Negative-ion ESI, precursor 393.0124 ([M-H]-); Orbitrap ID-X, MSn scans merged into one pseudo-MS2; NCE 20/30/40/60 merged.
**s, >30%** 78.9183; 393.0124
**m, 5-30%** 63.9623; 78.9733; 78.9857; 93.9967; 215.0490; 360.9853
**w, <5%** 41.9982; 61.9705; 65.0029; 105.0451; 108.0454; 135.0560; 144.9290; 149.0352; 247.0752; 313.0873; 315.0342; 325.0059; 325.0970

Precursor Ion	C13H18BrN2O5S-
Formula	C13H19BrN2O5S
Smiles	COC1(CNC(=O)c2ccc(Br)o2)CCN(S(C)(=O)=O)CC1
